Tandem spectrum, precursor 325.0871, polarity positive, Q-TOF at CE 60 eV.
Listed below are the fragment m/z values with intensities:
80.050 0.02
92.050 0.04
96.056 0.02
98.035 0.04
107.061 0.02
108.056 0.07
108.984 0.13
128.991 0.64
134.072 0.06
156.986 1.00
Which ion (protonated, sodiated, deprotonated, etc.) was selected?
[M+H]+
What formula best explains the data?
C14H14ClFN4O2
Record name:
4-chloro-2-fluoro-N-{[(2R,5S)-5-(1H-1,2,4-triazol-5-yl)oxolan-2-yl]methyl}benzamide
Structure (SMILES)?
O=C(NCC1CCC(c2ncn[nH]2)O1)c1ccc(Cl)cc1F
